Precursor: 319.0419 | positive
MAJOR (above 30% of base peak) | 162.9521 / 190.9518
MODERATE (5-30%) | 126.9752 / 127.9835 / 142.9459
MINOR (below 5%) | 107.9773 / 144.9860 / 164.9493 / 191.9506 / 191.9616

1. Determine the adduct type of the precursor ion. [M+H]+
2. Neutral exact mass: 318.0338
3. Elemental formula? C13H13Cl2FN2O2
4. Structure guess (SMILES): CC1CN(C(=O)c2cc(F)c(Cl)cc2Cl)CC1C(N)=O
5. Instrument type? Bruker timsTOF Pro 2
6. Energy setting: 60 eV
7. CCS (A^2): 165.8
